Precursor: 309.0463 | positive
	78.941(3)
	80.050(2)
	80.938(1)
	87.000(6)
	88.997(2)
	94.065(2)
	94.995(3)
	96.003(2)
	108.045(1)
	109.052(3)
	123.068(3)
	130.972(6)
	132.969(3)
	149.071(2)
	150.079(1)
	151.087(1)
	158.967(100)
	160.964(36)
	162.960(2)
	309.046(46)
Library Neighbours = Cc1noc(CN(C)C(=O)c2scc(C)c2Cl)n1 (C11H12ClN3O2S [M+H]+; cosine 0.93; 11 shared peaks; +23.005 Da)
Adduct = [M+H]+
Formula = C14H13ClN2O2S
Smiles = Cc1cnc2c(c1)N(C(=O)c1scc(C)c1Cl)CCO2
Name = 1-(3-chloro-4-methylthiophene-2-carbonyl)-7-methyl-1H,2H,3H-pyrido[2,3-b][1,4]oxazine
Instrument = Bruker timsTOF Pro 2
Collision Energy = 20/40/60 eV combined
Ccs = 165.9
